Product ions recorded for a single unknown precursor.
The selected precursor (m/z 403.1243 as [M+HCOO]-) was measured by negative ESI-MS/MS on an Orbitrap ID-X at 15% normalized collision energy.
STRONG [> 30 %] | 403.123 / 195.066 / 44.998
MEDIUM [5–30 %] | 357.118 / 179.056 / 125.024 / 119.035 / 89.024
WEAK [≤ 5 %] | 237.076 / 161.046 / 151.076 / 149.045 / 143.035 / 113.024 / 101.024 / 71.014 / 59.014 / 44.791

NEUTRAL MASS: 358.1264
PRECURSOR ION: C17H23O11-
FRAGMENTS: 357.118 C16H21O9-, 195.066 C10H11O4-, 179.056 C6H11O6-, 161.046 C6H9O5-, 125.024 C6H5O3-, 119.035 C4H7O4-, 89.024 C3H5O3-, 44.998 CHO2-
NEUTRAL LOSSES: CH2O2 (formic acid from the adduct) to 357.118
DIAGNOSTIC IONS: 113.024 = hexuronic-acid or hexose ring fragment
FORMULA: C16H22O9
RDBE: 6
CLASS: Organooxygen compounds / Carbohydrates and carbohydrate conjugates
NP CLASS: Terpenoids; Monoterpenoids; Secoiridoid monoterpenoids
GROUPS: lactone; alcohol; glycoside
SMILES: C=CC1C(OC2OC(CO)C(O)C(O)C2O)OC=C2C(=O)OCCC21
NAME: Sweroside
